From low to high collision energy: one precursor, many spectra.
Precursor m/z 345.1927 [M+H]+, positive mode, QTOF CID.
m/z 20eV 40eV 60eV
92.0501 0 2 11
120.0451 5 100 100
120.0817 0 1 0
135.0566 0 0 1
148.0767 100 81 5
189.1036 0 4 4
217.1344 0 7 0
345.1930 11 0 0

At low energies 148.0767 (C9H10NO+) dominates the spectrum; 120.0451 (C7H6NO+) does so at high energies.
1. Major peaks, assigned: 148.0767 C9H10NO+, 120.0451 C7H6NO+, 92.0501 C6H6N+
2. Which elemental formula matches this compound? C18H24N4O3
3. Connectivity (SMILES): c1c(OC2COCC2NC(=O)c2cc[nH]c2C2CCC2)cnn1CC
